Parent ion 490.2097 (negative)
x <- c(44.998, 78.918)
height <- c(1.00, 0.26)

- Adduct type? [M+HCOO]-
- Calculate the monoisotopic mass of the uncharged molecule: 445.2114
- Formulas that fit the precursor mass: C25H27N5O3 (+0.2 ppm), C17H37ClFN5OS2 (+0.6 ppm), C16H35N3O9S (+4.7 ppm); 62 CHNOPSFCl formulas within 5 ppm
- Neutral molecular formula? C25H27N5O3
- Output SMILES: CCOc1ccc(CC(=O)NCCn2ncc3c(=O)n(Cc4ccccc4C)cnc32)cc1
- Instrument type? Orbitrap ID-X
- CE: 20% (normalized)
